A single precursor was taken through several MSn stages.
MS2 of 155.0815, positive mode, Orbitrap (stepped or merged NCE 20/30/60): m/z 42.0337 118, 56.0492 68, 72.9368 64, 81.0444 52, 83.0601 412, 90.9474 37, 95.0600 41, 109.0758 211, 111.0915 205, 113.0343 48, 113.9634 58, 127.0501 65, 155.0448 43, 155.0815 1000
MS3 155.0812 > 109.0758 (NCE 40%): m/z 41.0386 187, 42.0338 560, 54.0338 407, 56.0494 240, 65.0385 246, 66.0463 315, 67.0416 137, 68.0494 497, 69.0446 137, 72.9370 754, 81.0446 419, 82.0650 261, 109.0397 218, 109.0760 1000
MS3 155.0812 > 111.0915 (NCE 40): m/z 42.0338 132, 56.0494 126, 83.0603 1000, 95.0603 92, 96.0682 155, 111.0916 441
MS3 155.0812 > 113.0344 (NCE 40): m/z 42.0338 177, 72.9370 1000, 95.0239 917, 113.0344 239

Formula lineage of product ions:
C7H11N2O2+ -(CH2O2)-> C6H9N2+
C7H11N2O2+ -(CO2)-> C6H11N2+
C7H11N2O2+ -(C3H6)-> C4H5N2O2+
1. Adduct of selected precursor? [M+H]+
2. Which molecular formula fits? C7H10N2O2
3. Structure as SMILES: CC(C)n1ccnc1C(=O)O
